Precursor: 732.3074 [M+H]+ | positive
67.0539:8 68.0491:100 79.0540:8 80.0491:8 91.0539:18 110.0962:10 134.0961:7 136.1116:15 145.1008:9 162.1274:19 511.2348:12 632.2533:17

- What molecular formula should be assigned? C35H46FN5O9S
- Functional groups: amide, lactam, sulfonamide, carbamate, benzene ring, pyrrolidine, aryl fluoride
- Proposed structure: CC(C)(C)OC(=O)NC1CCCCCC=CC2CC2(C(=O)NS(=O)(=O)C2CC2)NC(=O)C2CC(OC(=O)N3Cc4cccc(F)c4C3)CN2C1=O
- Name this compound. Danoprevir
- Instrument: Orbitrap ID-X
- CE: NCE 15/20/60 merged
